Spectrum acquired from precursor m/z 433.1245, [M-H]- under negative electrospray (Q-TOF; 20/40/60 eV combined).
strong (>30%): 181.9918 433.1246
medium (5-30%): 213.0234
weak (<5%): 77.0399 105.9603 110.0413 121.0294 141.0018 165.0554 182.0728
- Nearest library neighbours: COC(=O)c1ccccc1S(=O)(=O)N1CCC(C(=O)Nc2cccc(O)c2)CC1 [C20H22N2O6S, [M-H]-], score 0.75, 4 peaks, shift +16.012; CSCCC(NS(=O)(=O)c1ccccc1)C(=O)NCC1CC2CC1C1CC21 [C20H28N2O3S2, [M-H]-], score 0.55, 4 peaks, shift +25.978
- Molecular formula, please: C21H23FN2O5S
- What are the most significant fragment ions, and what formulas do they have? 181.9918 C7H4NO3S-
- Putative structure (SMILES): c1(NC(=O)C2CCN(S(=O)(=O)c3ccccc3C(=O)OCC)CC2)ccc(F)cc1
